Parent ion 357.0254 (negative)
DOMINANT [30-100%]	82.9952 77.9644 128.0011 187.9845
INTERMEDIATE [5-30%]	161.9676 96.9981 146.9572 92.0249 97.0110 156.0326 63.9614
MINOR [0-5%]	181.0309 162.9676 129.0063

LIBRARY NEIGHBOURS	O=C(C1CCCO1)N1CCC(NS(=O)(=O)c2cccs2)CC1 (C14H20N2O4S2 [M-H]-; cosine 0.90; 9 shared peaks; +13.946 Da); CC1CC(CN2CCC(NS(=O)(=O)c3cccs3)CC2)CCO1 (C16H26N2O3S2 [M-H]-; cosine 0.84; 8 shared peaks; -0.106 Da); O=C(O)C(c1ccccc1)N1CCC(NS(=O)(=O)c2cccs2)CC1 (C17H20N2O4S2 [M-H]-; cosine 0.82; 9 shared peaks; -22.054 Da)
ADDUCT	[M-H]-
FORMULA	C13H15ClN4O2S2
FRAGMENTS	187.9845 C6H6NO2S2-; 161.9676 C4H4NO2S2-; 156.0326 C6H7ClN3-; 146.9572 C4H3O2S2-; 128.0011 C4H3ClN3-; 92.0249 C4H2N3-; 82.9952 C4H3S-; 77.9644 NO2S-
GROUPS	sulfonamide, piperidine, thiophene, pyrimidine, aryl chloride
SMILES	O=S(=O)(NC1CCN(c2ncc(Cl)cn2)CC1)c1cccs1
INSTRUMENT	Bruker timsTOF Pro 2
COLLISION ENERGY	60 eV
CCS	193.1
